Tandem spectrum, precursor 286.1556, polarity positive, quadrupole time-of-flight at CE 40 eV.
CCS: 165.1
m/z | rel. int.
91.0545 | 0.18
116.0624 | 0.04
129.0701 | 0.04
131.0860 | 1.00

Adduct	[M+H]+
Neutral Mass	285.1477
Candidate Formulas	C11H22F3N3S (-1.2 ppm), C16H19N3O2 (+2.1 ppm), C14H24NO3P (-3.7 ppm), C13H23ClF3N (+4.2 ppm); 21 CHNOPSFCl formulas within 10 ppm
Formula	C16H19N3O2
Smiles	Cc1noc(C(C)NC(=O)C2CCCc3ccccc32)n1
Name	N-[1-(3-methyl-1,2,4-oxadiazol-5-yl)ethyl]-1,2,3,4-tetrahydronaphthalene-1-carboxamide
